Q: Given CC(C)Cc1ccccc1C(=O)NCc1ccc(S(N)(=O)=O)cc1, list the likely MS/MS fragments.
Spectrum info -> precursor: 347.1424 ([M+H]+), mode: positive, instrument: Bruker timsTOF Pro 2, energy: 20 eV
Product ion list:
mz;Height
91.0542;73
106.0650;29
131.0850;30
143.0856;40
159.0816;52
161.0971;134
170.0275;51
176.1085;42
266.1544;815
282.1488;620
330.1149;65
347.1424;1000
